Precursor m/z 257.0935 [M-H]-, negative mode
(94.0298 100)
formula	C14H14N2O3
fragments	94.0298 C5H4NO-
rdbe	9
smiles	CNC(=O)c1cc(Oc2cccc(O)c2C)ccn1
instrument	Bruker timsTOF Pro 2
collision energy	60 eV
ccs	164.9
